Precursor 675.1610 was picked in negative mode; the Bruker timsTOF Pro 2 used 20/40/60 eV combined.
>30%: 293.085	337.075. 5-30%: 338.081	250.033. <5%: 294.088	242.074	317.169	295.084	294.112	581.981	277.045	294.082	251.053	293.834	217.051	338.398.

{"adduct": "[2M-H]-", "neutral_mass": "338.0837", "formula": "C17H14N4O2S", "groups": "carboxylic acid; nitrile; pyridine; thiophene; pyrazole", "smiles": "CC(C)n1ncc2c(C(=O)O)cc(C=Cc3cc(C#N)cs3)nc21"}
